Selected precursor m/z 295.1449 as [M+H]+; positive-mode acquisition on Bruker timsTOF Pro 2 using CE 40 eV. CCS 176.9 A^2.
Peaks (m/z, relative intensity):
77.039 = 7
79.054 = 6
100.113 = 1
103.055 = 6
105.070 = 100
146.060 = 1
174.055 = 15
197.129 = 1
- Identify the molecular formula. C18H18N2O2
- Top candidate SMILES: Cc1ccc(CNC(=O)c2ccc3c(c2)CCC(=O)N3)cc1
